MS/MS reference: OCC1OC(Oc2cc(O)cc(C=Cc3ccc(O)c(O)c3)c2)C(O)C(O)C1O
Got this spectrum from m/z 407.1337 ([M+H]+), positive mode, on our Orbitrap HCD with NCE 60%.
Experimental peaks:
abundant, >30%: 69.0332,85.0282,107.0490,135.0443 | less abundant, 5-30%: 97.0283,136.0521,181.0650,199.0750
